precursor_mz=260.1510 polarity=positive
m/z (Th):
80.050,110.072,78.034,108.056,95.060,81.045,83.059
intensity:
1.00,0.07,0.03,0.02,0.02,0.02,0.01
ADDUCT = [M+H]+
NEUTRAL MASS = 259.1433
FORMULA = C13H17N5O
FRAGMENTS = 110.072 C5H8N3+; 80.050 C5H6N+
NAME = 1-(1-methyl-1H-pyrazol-4-yl)-3-{[(1H-pyrrol-3-yl)methyl]amino}pyrrolidin-2-one
SMILES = Cn1cc(N2CCC(NCc3cc[nH]c3)C2=O)cn1
INSTRUMENT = Bruker timsTOF Pro 2
COLLISION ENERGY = 60 eV
CCS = 161.7
